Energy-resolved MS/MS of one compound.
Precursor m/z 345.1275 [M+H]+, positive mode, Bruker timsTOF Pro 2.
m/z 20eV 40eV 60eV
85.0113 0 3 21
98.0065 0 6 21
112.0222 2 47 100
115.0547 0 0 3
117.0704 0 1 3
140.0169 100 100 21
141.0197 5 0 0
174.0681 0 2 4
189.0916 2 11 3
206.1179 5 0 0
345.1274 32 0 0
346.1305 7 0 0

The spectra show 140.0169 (C6H6NOS+) as the strongest signal at low energy, with 112.0222 (C5H6NS+) taking its place at high energy.
{"fragments": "189.0916 C12H13O2+, 140.0169 C6H6NOS+, 112.0222 C5H6NS+, 98.0065 C4H4NS+", "formula": "C18H20N2O3S", "smiles": "O=C(CCc1cscn1)N1CCCC1c1cccc2c1OCCO2", "name": "1-[2-(2,3-dihydro-1,4-benzodioxin-5-yl)pyrrolidin-1-yl]-3-(1,3-thiazol-4-yl)propan-1-one"}
